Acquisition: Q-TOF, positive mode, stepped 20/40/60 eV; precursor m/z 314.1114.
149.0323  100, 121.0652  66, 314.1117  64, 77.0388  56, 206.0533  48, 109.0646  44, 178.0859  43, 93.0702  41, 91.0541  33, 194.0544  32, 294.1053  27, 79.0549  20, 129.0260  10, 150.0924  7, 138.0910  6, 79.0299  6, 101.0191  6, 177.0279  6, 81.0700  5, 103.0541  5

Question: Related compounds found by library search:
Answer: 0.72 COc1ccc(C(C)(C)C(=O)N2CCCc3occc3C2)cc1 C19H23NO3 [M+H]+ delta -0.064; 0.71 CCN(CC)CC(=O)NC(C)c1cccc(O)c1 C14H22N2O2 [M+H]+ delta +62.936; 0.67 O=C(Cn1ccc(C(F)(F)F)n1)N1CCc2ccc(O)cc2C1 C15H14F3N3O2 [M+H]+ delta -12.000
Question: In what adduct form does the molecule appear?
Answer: [M+H-H2O]+
Question: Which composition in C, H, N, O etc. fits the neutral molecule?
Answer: C14H16F3N3O3
Question: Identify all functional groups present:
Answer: carboxylic acid, amide, piperidine, pyrazole, trifluoromethyl
Question: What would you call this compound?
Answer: 6-{2-[3-(trifluoromethyl)-1H-pyrazol-1-yl]acetyl}-6-azaspiro[2.5]octane-1-carboxylic acid
Question: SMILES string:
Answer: O=C(O)C1CC12CCN(C(=O)Cn1ccc(C(F)(F)F)n1)CC2
